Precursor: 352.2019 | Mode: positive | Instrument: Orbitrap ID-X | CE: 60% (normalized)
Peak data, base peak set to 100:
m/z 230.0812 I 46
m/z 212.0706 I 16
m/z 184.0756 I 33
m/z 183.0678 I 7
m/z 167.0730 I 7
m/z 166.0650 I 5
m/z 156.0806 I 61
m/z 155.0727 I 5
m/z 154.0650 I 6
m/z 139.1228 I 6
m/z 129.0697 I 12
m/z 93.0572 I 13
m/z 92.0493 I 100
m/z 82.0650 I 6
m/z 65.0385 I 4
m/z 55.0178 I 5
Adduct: [M+H]+
Neutral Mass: 351.1947
Precursor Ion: C21H26N3O2+
Formula: C21H25N3O2
Rdbe: 11
Groups: amide, secondary amine, benzene ring, pyridine, pyrrolidine
Smiles: C(=O)(c1cccc(OCc2cccnc2)c1)N1CCC2CNCC2CC1
